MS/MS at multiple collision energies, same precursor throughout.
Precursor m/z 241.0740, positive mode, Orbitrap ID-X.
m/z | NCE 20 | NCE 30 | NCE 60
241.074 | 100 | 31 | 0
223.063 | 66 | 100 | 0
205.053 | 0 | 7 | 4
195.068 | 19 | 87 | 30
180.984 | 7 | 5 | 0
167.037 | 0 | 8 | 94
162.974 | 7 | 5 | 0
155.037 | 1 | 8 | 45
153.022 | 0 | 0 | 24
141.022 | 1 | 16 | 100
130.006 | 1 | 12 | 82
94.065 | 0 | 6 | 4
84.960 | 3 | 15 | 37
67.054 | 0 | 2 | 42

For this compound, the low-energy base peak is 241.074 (C11H14ClN2O2+) and the high-energy base peak is 141.022 (C6H6ClN2+).
adduct: [M+H]+
fragments: 223.063 C11H12ClN2O+; 195.068 C10H12ClN2+; 167.037 C8H8ClN2+; 155.037 C7H8ClN2+; 153.022 C7H6ClN2+; 141.022 C6H6ClN2+; 67.054 C5H7+
formula: C11H13ClN2O2
smiles: O=C(O)C1CCCN(c2ncccc2Cl)C1
